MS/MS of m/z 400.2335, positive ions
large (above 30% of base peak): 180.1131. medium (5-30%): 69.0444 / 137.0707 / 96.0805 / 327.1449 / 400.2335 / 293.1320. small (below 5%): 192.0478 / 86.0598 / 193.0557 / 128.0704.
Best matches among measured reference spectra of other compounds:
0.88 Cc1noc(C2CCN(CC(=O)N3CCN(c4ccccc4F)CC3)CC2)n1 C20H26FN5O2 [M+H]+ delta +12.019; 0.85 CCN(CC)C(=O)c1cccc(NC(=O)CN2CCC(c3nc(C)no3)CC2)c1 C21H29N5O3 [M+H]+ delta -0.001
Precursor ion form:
[M+H]+
exact_mass_neutral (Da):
399.2270
Formulas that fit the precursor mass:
C21H37NO2S2 (-0.9 ppm), C17H34FNO8 (-1.6 ppm), C21H29N5O3 (-2.0 ppm), C19H28F3N5O (+4.1 ppm); 27 CHNOPSFCl formulas within 5 ppm
Elemental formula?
C21H29N5O3
Composition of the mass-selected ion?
C21H30N5O3+
What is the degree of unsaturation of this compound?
10
Groups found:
amide; tertiary amine; benzene ring; piperidine
SMILES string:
Cc1noc(C2CCN(CC(=O)Nc3ccccc3C(=O)NCC(C)C)CC2)n1
Instrument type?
Orbitrap ID-X
CE:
NCE 20/30/60 merged
